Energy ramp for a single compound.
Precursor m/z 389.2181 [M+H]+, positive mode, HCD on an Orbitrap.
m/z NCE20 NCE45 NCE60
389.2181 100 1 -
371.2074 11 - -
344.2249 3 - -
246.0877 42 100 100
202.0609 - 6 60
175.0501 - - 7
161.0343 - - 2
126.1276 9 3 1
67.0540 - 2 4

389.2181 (C20H29N4O4+) is most intense at low collision energy but is overtaken by 246.0877 (C12H12N3O3+) at high collision energy.
{"formula": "C20H28N4O4", "smiles": "O=C(NCC1(O)CCCCCC1)Nc1ccc2nc(N3CCOCC3)oc2c1"}
